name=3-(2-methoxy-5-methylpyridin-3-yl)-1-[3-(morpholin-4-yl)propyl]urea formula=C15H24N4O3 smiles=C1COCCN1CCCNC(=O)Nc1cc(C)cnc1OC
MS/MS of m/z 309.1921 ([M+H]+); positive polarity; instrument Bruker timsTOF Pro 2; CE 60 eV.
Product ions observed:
[96.0686,0.06](C5H8N2+) [100.0762,0.26](C5H10NO+) [105.0452,0.11](C6H5N2+) [106.0528,0.08](C6H6N2+) [124.0637,0.24](C6H8N2O+)
[133.0403,0.06](C7H5N2O+) [150.0430,1.00](C7H6N2O2+) [165.0665,0.48](C8H9N2O2+)
Collision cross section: 174.5
